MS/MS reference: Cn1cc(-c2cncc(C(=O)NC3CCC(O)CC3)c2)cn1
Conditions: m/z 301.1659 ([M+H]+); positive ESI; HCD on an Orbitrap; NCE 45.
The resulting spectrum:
strong (>30%): 203.0928
medium (5-30%): 160.0869 176.0820 186.0663 188.0819 301.1661
weak (<5%): 96.0807 119.0604 158.0712
